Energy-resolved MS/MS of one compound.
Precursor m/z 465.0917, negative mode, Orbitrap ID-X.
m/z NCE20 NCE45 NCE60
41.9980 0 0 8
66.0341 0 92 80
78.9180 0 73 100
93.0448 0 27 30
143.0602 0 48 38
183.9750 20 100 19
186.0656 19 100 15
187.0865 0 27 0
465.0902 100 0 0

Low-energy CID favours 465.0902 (C23H22BrN4O2-), whereas high-energy CID favours 78.9180 (Br-).
Adduct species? [M-H]-
Formula: C23H23BrN4O2
Assign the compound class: Organoheterocyclic compounds > Piperidines > N-acylpiperidines
Proposed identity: N-(4-BROMO-2-METHYLPHENYL)-1-[1-(PYRIDIN-3-YL)-1H-PYRROLE-2-CARBONYL]PIPERIDINE-4-CARBOXAMIDE
What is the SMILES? Cc1cc(Br)ccc1NC(=O)C1CCN(C(=O)c2cccn2-c2cccnc2)CC1
